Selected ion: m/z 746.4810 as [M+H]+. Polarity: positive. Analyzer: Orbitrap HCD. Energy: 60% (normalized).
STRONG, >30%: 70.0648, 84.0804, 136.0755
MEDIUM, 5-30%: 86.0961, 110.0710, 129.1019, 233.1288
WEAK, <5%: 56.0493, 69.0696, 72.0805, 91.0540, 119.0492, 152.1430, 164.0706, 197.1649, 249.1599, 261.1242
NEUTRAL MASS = 745.4738
FORMULA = C38H63N7O8
FRAGMENTS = 233.1288 C13H17N2O2+; 136.0755 C8H10NO+; 86.0961 C5H12N+; 84.0804 C5H10N+; 70.0648 C4H8N+
DIAGNOSTIC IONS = 136.0755 = tyrosine immonium; 86.0961 = leucine/isoleucine immonium; 72.0805 = valine immonium; 70.0648 = pyrrolinium (proline/pyrrolidine immonium)
NAME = Neuromedin N
SMILES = CCC(C)C(NC(=O)C(Cc1ccc(O)cc1)NC(=O)C1CCCN1C(=O)C(NC(=O)C(N)CCCCN)C(C)CC)C(=O)NC(CC(C)C)C(=O)O
